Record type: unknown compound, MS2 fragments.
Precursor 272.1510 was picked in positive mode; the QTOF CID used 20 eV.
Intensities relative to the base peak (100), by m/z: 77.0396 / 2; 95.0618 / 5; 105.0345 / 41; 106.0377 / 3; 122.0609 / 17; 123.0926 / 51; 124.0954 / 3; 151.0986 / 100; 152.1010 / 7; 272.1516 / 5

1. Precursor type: [M+H]+
2. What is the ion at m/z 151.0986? C7H11N4+
3. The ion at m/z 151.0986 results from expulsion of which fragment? C7H7NO
4. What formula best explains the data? C14H17N5O
5. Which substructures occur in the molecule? amide, benzene ring
6. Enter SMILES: Cn1nnc(C2(NC(=O)c3ccccc3)CCCC2)n1
